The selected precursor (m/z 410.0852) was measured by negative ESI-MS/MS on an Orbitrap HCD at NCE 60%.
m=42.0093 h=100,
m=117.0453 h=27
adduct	[M+Cl]-
neutral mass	375.1154
formula	C20H17N5OS
precursor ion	C20H17ClN5OS-
groups	amide, thioether, benzene ring
smiles	O=C(CCSc1nnnn1-c1ccccc1)Nc1cccc2ccccc12
